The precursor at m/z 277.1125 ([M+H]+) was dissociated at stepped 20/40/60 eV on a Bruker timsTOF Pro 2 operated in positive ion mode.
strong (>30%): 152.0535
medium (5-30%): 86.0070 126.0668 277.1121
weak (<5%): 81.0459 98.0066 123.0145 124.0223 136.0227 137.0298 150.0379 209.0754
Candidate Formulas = C8H11F3N8 (-2.4 ppm), C13H16N4OS (+2.7 ppm), C8H16F4N4S (+7.4 ppm); 25 CHNOPSFCl formulas within 10 ppm
Formula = C13H16N4OS
Fragments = 152.0535 C8H10NS+; 126.0668 C5H8N3O+; 124.0223 C6H6NS+; 86.0070 C3H4NS+; 81.0459 C4H5N2+
Smiles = O=C(Cn1cccn1)NC1(c2nccs2)CCCC1
